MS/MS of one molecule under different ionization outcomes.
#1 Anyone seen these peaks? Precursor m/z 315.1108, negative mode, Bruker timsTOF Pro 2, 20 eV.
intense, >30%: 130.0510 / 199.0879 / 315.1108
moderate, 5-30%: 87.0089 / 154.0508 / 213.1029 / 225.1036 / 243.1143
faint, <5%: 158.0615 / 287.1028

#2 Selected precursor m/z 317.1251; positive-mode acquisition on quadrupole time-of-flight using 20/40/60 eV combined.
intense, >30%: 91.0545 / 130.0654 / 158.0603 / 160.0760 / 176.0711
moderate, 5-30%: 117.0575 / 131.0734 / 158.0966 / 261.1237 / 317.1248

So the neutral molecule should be 316.1181 from 315.1108 as [M-H]-; 316.1178 from 317.1251 as [M+H]+.
- Elemental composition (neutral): C15H16N4O4
- Can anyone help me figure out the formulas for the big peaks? from the [M+H]+ precursor, 91.0545 C7H7+
- Which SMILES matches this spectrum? c1(-n2cc(C(=O)N3CCOC(C(=O)O)C3)nn2)cccc(C)c1
